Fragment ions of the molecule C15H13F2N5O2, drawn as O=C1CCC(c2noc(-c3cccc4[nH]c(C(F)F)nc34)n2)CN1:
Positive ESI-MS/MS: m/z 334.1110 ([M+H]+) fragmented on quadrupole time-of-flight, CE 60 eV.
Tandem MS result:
196.049 29 C11H6N3O+
195.041 732
175.030 202
167.042 999 C8H5F2N2+
155.025 153
147.035 202 C8H4FN2+
140.031 109
127.029 80 C8H3N2+
117.045 575 C7H5N2+
116.037 173
102.034 42 C7H4N+
90.034 135
